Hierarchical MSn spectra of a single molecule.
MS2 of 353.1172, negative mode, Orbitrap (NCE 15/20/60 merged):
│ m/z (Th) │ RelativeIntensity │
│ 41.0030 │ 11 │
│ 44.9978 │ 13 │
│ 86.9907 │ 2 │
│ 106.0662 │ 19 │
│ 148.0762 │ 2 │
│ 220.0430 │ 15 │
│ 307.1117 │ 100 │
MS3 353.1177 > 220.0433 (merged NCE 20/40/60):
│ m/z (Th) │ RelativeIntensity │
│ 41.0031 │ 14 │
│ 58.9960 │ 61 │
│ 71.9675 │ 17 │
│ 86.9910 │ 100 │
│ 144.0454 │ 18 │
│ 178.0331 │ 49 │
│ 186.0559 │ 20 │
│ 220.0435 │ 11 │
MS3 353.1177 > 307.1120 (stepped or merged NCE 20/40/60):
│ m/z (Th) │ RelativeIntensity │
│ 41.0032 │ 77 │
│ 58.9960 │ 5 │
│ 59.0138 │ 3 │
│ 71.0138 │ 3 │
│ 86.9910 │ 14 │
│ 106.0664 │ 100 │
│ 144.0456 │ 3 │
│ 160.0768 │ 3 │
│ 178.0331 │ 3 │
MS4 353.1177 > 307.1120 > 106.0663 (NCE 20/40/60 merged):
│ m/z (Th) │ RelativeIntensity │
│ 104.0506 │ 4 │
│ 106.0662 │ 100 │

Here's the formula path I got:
C16H21N2O5S- -(C5H11NO3)-> C11H10NO2S-
C16H21N2O5S- -(CH2O2)-> C15H19N2O3S- -(C8H11NO3S)-> C7H8N-
Question: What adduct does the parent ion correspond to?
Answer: [M+HCOO]-
Question: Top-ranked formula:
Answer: C15H20N2O3S
Question: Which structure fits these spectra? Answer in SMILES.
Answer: Cc1ccc(NC(=O)CSCC(=O)N2CCOCC2)cc1
Question: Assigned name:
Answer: N-(4-methylphenyl)-2-{[2-(4-morpholinyl)-2-oxoethyl]sulfanyl}acetamide
